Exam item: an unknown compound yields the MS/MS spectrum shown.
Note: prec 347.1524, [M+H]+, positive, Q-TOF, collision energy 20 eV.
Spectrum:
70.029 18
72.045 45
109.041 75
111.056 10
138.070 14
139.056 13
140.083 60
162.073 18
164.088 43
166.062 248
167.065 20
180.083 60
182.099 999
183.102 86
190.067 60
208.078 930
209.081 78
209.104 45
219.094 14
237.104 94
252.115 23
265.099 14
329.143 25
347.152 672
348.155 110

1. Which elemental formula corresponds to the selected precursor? C17H20FN4O3+
2. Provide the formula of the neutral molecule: C17H19FN4O3
3. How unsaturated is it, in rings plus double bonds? 10
4. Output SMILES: O=C(NCc1nc(C2CC2)no1)N1CCOC(c2cccc(F)c2)C1
